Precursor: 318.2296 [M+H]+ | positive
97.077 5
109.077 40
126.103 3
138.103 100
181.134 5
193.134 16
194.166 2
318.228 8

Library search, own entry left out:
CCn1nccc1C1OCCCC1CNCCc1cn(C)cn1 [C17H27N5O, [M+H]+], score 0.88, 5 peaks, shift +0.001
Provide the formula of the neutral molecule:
C17H27N5O
Structure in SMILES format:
C1(c2c(C)nn(C)c2C)OCCC1CNCc1nccn1CC
Which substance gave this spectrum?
[(1-ethyl-1H-imidazol-2-yl)methyl]({[2-(1,3,5-trimethyl-1H-pyrazol-4-yl)oxolan-3-yl]methyl})amine
Instrument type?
Bruker timsTOF Pro 2
Energy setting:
20 eV
Collision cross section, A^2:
174.0
